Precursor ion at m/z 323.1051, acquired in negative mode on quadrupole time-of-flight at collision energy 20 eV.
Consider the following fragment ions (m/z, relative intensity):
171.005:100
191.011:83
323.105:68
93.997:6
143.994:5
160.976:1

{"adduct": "[M-H]-", "formula": "C13H19F3N2O2S", "smiles": "Cc1ccc(CC(C)N(C)S(=O)(=O)NCC(F)(F)F)cc1"}
